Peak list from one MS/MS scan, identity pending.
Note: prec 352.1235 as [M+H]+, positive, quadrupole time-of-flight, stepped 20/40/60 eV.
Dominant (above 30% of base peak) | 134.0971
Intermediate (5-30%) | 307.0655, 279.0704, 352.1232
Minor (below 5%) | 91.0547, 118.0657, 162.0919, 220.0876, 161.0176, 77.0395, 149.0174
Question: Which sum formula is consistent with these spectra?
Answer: C18H17N5OS
Question: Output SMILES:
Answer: CN(C)C(=O)C(Sc1n[nH]c2nc3ccccc3n12)c1ccccc1
